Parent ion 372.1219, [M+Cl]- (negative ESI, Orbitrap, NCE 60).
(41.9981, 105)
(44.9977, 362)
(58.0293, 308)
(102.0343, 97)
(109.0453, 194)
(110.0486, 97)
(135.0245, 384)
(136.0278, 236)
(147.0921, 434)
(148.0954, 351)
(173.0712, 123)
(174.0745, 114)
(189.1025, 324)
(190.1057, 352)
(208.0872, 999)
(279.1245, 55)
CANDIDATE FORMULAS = C15H25F2NO3S (+0.5 ppm), C12H24ClN5O4 (+2.4 ppm), C18H19N5O2 (-4.1 ppm); 19 CHNOPSFCl formulas within 5 ppm
FORMULA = C18H19N5O2
FRAGMENTS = 208.0872 C13H10N3-; 147.0921 C9H11N2-; 58.0293 C2H4NO-
DIAGNOSTIC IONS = 41.9981 = cyanate
GROUPS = amide; urea; benzene ring; pyrazole
SMILES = CNC(=O)NCCC(=O)Nc1ccc(-n2ncc3ccccc32)cc1
